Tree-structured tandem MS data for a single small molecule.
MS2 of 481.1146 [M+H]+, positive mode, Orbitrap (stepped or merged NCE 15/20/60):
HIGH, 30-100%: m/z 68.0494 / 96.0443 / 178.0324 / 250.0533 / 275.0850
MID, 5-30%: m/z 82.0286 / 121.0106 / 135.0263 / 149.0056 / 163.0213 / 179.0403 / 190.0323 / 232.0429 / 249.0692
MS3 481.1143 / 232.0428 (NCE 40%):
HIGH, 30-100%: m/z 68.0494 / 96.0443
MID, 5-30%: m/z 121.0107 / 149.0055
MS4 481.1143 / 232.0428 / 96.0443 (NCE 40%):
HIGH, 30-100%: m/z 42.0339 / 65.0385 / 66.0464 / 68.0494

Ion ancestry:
C21H20F3N4O4S+, minus C9H10F3N3O2 gives C12H10NO2S+, minus C7H4OS gives C5H6NO+
What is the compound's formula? C21H19F3N4O4S
Which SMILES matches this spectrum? Cc1cc(CSc2ccccc2C(=O)NCCNc2ccc(C(F)(F)F)cc2[N+](=O)[O-])on1
